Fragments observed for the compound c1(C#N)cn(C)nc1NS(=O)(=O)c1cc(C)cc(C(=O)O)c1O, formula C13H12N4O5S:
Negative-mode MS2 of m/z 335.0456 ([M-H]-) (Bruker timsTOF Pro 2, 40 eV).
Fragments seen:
Major [30-100%] | 106.0379 107.0507 [C7H7O-] 119.0360 [C5H3N4-] 120.0437 122.0369 150.0321
Moderate [5-30%] | 90.0101 [C4N3-] 92.0256 [C4H2N3-] 121.0513 166.0271 171.0124 [C7H7O3S-] 184.0065 [C7H6NO3S-] 291.0559 [C12H11N4O3S-]
Minor [0-5%] | 77.0149 [C4HN2-] 105.0345 [C7H5O-] 212.0706 259.0295 [C11H7N4O2S-]
CCS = 171.3
